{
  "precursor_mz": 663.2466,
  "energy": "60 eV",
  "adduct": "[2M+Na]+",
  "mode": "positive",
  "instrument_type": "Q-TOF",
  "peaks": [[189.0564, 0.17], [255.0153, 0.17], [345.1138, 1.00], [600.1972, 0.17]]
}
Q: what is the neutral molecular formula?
C17H21ClN2O2
Can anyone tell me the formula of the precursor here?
C34H42Cl2N4NaO4+
